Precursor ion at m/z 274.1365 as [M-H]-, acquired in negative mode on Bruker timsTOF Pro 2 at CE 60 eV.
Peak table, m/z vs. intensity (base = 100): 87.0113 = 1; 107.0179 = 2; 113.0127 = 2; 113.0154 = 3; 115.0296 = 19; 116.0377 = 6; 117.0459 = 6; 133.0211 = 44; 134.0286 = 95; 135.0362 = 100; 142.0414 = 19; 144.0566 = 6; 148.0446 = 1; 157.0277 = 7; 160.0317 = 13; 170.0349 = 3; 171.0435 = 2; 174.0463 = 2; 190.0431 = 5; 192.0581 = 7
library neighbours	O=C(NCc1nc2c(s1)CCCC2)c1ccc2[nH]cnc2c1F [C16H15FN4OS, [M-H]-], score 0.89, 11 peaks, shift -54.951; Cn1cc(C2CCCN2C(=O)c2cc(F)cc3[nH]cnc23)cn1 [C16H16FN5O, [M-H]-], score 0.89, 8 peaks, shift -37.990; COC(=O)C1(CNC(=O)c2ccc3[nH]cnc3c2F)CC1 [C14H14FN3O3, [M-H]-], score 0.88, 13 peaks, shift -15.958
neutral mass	275.1434
formula	C15H18FN3O
precursor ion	C15H17FN3O-
rdbe	8
smiles	CN(C(=O)c1ccc2[nH]cnc2c1F)C1(C)CCCC1
